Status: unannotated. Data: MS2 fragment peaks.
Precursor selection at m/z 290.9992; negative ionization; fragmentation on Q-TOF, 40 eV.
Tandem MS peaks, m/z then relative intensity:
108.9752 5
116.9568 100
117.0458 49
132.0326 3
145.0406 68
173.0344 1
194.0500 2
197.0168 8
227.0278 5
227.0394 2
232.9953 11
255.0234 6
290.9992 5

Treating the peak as [M-H]- leaves a neutral of 290.9992 + 1.0073 = 292.0065 Da.
68 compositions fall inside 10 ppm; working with C13H9ClN2O2S (-2.9 ppm; RDBE 10).
Subformula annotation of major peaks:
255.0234 C13H7N2O2S-, loss of hydrogen chloride (ClH)
232.9953 C11H6ClN2S-, loss of C2H2O2
145.0406 C8H5N2O-, loss of C5H3ClOS
117.0458 C7H5N2-, loss of C6H3ClO2S
116.9568 C4H2ClS-, loss of C9H6N2O2
Our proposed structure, O=C1CN(C(=O)c2sccc2Cl)c2ccccc2N1, matches the formula C13H9ClN2O2S.
